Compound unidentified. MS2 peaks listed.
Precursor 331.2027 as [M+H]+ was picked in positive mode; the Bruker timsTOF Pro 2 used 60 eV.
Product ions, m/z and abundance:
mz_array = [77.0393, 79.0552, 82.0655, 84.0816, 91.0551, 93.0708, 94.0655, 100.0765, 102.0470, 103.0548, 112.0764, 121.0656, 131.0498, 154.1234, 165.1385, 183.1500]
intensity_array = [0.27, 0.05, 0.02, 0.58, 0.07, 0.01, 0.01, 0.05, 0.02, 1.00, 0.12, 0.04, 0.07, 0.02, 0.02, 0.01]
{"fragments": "112.0764 C6H10NO+, 103.0548 C8H7+, 91.0551 C7H7+, 84.0816 C5H10N+, 77.0393 C6H5+", "diagnostic_ions": "91.0551 = benzyl/tropylium; 84.0816 = tetrahydropyridinium (piperidine type); 77.0393 = phenyl", "formula": "C19H26N2O3", "smiles": "O=C(NCC1CC1)C1CCCN(C(=O)C(CO)c2ccccc2)C1"}
